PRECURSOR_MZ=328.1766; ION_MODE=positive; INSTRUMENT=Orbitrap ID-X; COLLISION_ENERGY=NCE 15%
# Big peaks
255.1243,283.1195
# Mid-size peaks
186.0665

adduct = [M+H]+
formula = C17H21N5O2
precursor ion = C17H22N5O2+
smiles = CN(C)C(=O)C1CCCN1C(=O)c1ccc(Cn2cncn2)cc1
